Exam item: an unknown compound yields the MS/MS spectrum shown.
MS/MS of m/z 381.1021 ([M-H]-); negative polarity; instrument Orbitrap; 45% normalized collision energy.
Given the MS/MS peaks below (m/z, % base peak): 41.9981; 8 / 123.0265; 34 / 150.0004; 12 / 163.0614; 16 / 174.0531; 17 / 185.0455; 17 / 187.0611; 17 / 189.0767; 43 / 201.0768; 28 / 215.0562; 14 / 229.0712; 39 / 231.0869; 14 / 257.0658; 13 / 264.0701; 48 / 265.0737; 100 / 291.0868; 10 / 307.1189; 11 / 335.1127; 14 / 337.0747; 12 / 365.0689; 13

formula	C19H18N4O3S
smiles	C1(=O)CC(c2ccco2)c2c(NC(=O)c3ccccc3SC)nn(C)c2N1
